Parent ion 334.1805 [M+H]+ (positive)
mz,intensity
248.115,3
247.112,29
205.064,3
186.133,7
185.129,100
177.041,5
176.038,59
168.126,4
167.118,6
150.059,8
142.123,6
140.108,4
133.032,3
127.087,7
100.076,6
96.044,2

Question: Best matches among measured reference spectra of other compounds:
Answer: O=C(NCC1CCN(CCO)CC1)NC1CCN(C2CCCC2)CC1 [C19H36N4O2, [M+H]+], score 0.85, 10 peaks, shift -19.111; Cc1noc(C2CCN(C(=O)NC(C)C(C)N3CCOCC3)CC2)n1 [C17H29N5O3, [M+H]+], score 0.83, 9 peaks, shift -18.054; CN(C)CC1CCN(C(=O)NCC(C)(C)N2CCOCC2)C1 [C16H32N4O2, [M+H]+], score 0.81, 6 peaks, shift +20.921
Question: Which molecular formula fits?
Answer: C14H27N3O4S
Question: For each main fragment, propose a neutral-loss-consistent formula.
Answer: 247.112 C10H19N2O3S+, 185.129 C9H17N2O2+, 176.038 C6H10NO3S+, 167.118 C9H15N2O+, 150.059 C5H12NO2S+, 142.123 C8H16NO+, 127.087 C6H11N2O+, 100.076 C5H10NO+
Question: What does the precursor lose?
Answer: C4H9NO (morpholine) to 247.112
Question: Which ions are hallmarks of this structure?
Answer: 100.076 = methylene-morpholinium
Question: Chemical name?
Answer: 3-methanesulfonyl-N-[2-methyl-3-(morpholin-4-yl)propyl]pyrrolidine-1-carboxamide
Question: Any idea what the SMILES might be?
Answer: CC(CNC(=O)N1CCC(S(C)(=O)=O)C1)CN1CCOCC1
Question: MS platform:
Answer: Bruker timsTOF Pro 2
Question: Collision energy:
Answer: 40 eV
Question: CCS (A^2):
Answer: 169.2
